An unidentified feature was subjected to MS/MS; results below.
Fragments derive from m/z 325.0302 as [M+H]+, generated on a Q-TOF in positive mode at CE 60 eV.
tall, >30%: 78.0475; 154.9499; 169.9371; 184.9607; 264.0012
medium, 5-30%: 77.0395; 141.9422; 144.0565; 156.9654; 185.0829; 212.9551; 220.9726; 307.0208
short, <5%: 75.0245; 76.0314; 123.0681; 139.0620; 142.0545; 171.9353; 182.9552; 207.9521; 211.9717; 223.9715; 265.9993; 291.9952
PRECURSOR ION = C12H14BrN4O2+
FRAGMENTS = 184.9607 C7H6BrO+, 154.9499 C6H4Br+, 78.0475 C6H6+
DIAGNOSTIC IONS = 77.0395 = phenyl
FORMULA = C12H13BrN4O2
RDBE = 8
SMILES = c1(Br)cc(OC)cc(C(=O)Nc2nc(C)n(C)n2)c1
